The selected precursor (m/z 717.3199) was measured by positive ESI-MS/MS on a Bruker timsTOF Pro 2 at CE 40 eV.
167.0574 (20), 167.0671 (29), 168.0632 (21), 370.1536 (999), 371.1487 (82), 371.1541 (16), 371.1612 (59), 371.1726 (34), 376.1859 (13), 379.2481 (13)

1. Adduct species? [2M+Na]+
2. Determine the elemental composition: C18H22FN3O3
3. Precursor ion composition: C36H44F2N6NaO6+
4. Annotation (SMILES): CN1CCOC2CN(C(=O)c3cc(N4CCCC4=O)ccc3F)CC21
